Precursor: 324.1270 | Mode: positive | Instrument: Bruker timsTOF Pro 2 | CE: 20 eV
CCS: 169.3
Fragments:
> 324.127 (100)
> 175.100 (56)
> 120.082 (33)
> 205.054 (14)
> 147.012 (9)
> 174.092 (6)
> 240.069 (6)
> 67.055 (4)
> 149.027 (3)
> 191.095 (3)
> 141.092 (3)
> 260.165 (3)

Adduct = [M+H]+
Fragments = 240.069 C11H14NO3S+; 205.054 C8H13O4S+; 175.100 C11H13NO+; 174.092 C11H12NO+; 149.027 C5H9O3S+; 147.012 C5H7O3S+; 120.082 C8H10N+; 67.055 C5H7+
Formula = C16H21NO4S
Groups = amide; benzene ring
Smiles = CC(C(=O)N1CCc2ccccc21)S(=O)(=O)CC1CCCO1
